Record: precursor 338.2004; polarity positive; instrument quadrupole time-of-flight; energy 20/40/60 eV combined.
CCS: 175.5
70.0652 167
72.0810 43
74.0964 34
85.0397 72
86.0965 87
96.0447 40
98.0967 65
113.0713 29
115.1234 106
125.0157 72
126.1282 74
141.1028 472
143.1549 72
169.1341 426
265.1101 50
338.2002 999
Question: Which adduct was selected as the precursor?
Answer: [M+H]+
Question: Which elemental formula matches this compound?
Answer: C18H28ClN3O
Question: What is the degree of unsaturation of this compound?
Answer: 6
Question: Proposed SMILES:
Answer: N(CC)(CC)C1CCN(C(=O)NCCCc2cccc(Cl)c2)C1
